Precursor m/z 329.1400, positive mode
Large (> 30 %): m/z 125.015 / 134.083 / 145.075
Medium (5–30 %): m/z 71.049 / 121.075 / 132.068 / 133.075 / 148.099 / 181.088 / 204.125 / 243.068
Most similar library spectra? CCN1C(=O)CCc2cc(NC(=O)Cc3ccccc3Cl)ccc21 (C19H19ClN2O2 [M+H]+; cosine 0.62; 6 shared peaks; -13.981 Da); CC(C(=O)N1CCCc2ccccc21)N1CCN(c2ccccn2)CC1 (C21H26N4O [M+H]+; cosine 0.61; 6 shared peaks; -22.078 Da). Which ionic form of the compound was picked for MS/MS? [M+H]+. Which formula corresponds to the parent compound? C19H21ClN2O. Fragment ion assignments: 243.068 C14H12ClN2+; 204.125 C12H16N2O+; 148.099 C9H12N2+; 145.075 C9H9N2+; 134.083 C8H10N2+; 133.075 C8H9N2+; 125.015 C7H6Cl+; 121.075 C7H9N2+. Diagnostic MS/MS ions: 125.015 = chlorobenzyl. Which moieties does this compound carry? ketone, aniline nitrogen, benzene ring, piperidine, aryl chloride. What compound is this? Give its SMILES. CC1CCN(c2cc(N)cc(C(=O)c3ccc(Cl)cc3)c2)CC1. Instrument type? Orbitrap ID-X. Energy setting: NCE 60%.
